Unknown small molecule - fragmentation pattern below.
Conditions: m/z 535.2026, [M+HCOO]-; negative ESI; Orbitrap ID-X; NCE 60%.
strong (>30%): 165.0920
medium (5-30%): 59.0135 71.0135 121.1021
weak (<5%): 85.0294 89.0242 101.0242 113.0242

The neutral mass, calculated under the [M+HCOO]- assumption, is 535.2026 - 44.9982 = 490.2044 Da.
Mass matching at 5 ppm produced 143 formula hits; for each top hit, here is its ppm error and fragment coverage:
C27H27F5N2O +0.1 ppm, 100%
C35H26N2O -0.2 ppm, 100%
C28H36Cl2O3 +0.5 ppm, 100%
C22H34O12 -1.3 ppm, 100%
Candidate C22H34O12 preferred (-1.3 ppm, RDBE 6); candidates such as C35H26N2O achieve the same coverage only with more heteroatom kinds.
Major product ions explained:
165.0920 C10H13O2-, loss of C13H22O12
121.1021 C9H13-, loss of C14H22O14
101.0242 C4H5O3-, loss of C19H30O11
71.0135 C3H3O2-, loss of C20H32O12
59.0135 C2H3O2-, loss of C21H32O12; acetate or sugar cross-ring ion
Substructures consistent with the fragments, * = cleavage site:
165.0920 *OC(=O)C1=C(C)C=CCC1(C)C
121.1021 *C1=C(C)C=CCC1(C)C
101.0242 *C(O)C(O)C(*)CO
71.0135 *C(O)C(*)CO
Identify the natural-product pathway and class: Terpenoids / Monoterpenoids
Answer: jasminoside R; C22H34O12; O(CC1OC(OC(=O)C2=C(C)C=CCC2(C)C)C(O)C(O)C1O)C1OC(CO)C(O)C(O)C1O
